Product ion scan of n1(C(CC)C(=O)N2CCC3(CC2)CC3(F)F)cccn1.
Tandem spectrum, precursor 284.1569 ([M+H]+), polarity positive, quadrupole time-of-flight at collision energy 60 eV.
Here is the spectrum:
mz_array <- c(69.0457, 77.0205, 77.0399, 79.0552, 80.0506, 81.0457, 82.0660, 83.0301, 85.0458, 91.0367, 91.0549, 95.0298, 96.0374, 96.0818, 103.0365, 109.0454, 109.0766, 111.0610, 138.1286)
intensity_array <- c(25, 10, 8, 6, 4, 100, 10, 11, 6, 5, 30, 21, 12, 7, 5, 81, 52, 16, 8)
label <- c("C3H5N2+", "C3H3F2+", NA, NA, NA, NA, "C5H8N+", NA, "C5H6F+", "C4H5F2+", NA, NA, NA, "C6H10N+", "C5H5F2+", NA, NA, "C7H8F+", "C9H16N+")
CCS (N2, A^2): 161.7
